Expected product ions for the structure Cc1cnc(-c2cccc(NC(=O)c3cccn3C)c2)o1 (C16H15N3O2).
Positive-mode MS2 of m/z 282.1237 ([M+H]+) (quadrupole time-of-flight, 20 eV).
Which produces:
282.124,0.61 (C16H16N3O2+)
201.066,0.32 (C11H9N2O2+)
108.045,0.16 (C6H6NO+)
82.065,1.00 (C5H8N+)
67.042,0.02 (C4H5N+)
